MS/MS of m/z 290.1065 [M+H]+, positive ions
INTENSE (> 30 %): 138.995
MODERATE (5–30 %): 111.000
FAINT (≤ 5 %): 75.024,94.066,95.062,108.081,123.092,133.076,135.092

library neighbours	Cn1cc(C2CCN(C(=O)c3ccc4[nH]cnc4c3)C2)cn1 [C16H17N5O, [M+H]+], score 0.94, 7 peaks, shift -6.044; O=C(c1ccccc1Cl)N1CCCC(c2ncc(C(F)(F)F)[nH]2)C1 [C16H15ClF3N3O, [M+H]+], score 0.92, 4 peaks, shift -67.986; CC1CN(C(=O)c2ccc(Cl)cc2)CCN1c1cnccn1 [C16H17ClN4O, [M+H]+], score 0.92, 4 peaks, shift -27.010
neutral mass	289.0982
formula	C15H16ClN3O
smiles	Cn1cc(C2CCN(C(=O)c3ccc(Cl)cc3)C2)cn1
instrument	Bruker timsTOF Pro 2
collision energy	40 eV
